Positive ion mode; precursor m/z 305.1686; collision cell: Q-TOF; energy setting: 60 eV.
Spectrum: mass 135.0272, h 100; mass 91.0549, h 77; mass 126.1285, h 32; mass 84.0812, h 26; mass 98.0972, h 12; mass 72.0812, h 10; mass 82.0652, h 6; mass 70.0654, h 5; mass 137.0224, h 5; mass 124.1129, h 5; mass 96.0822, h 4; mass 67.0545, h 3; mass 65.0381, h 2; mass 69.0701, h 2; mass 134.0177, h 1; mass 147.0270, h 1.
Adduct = [M+H]+
Formula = C17H24N2OS
Smiles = CCCN1CCC(NC(=O)C2Cc3ccccc3S2)CC1
